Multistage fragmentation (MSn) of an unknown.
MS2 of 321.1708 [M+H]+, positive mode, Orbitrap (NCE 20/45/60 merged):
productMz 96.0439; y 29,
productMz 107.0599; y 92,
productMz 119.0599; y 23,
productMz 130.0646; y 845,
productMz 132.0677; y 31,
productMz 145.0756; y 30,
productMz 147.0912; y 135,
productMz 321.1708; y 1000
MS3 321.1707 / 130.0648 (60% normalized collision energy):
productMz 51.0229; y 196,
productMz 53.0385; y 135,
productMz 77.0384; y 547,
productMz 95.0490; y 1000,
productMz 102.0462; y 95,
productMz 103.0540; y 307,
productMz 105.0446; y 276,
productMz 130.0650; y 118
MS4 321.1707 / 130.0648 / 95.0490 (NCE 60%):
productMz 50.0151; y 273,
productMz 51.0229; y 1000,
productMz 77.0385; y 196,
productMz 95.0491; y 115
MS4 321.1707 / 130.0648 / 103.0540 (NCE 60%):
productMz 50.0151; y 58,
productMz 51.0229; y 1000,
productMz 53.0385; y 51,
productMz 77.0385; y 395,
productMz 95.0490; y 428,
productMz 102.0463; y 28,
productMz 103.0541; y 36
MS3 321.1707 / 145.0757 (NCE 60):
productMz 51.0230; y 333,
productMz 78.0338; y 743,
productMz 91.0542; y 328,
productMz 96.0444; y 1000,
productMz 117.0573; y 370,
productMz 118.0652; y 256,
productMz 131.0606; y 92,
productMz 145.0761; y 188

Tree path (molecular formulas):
C19H21N4O+, minus C10H13N3O gives C9H8N+, minus CHN gives C8H7+
C19H21N4O+, minus C10H12N2O gives C9H9N2+
{"formula": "C19H20N4O", "smiles": "O=C(Cn1ccc2ccccc21)NC1CCN(c2ccccn2)C1"}
